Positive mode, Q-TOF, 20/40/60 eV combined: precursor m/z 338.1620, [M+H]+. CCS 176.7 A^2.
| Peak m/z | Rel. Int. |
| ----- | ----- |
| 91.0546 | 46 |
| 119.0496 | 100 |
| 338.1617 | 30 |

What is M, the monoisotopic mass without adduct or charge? 337.1539. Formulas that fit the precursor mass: C12H24ClF4N3O (+1.0 ppm), C18H19N5O2 (+2.5 ppm), C13H17F2N9 (-8.2 ppm), C11H24FN7S2 (+8.5 ppm), C12H24ClN5O4 (+9.0 ppm); 37 CHNOPSFCl formulas within 10 ppm. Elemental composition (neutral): C18H19N5O2. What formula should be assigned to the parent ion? C18H20N5O2+. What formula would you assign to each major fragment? 119.0496 C8H7O+, 91.0546 C7H7+. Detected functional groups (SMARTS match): amide; benzene ring; piperidine; imidazole. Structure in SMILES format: Cc1ccc(C(=O)N2CCCC(c3nc(-c4ncc[nH]4)no3)C2)cc1.
